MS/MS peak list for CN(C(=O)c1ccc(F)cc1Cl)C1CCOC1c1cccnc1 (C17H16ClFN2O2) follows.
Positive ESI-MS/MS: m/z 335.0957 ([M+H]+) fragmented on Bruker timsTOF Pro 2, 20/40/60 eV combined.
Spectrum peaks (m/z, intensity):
m/z (Th)           Relative intensity
79.042             62
80.050             106
103.054            81
120.081            58
121.065            65
128.991            105
130.066            95
131.050            148
148.076            1000
156.986            409
335.096            694
CCS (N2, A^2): 174.0
